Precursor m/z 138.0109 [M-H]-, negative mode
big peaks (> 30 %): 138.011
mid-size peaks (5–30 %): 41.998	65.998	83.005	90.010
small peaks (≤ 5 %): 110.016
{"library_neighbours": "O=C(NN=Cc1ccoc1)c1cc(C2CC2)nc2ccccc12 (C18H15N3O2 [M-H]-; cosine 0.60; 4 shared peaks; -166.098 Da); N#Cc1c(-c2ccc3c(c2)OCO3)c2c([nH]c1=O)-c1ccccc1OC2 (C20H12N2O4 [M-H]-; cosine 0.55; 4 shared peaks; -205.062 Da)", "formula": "C5H2FN3O", "neutral_losses": "CO (carbon monoxide) to 110.016", "smiles": "C(#N)c1nc(F)c[nH]c1=O", "instrument": "Orbitrap ID-X", "collision_energy": "NCE 60%"}
